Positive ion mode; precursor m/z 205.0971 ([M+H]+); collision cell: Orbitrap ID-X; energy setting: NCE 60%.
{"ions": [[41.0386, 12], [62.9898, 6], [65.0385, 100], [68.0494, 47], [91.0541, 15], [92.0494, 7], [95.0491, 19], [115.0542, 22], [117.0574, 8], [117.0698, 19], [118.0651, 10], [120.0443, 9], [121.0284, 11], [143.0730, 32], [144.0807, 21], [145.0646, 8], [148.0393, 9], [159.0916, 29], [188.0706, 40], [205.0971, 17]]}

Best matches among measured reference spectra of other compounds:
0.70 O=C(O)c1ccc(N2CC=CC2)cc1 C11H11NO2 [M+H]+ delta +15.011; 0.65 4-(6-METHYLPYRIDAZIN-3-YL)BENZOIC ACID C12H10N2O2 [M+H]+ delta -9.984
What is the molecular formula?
C11H12N2O2
Which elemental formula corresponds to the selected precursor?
C11H13N2O2+
What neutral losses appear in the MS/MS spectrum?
H3N (ammonia) to 188.0706, CH2O2 (formic acid (or H2O + CO)) to 159.0916
What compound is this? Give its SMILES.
O=C(O)c1ccc(NC2=NCCC2)cc1
So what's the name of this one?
4-[(3,4-dihydro-2H-pyrrol-5-yl)amino]benzoic acid
